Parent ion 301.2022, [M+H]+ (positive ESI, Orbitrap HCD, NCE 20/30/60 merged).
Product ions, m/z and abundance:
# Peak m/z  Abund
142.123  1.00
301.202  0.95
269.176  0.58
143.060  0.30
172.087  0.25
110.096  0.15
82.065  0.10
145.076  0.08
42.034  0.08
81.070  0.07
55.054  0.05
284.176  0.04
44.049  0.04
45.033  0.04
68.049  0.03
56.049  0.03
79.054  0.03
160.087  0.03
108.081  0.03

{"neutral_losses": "CH4O (methanol) to 269.176", "formula": "C17H24N4O", "smiles": "COCC1(CNc2nc3ccccc3nc2C)CCNCC1"}
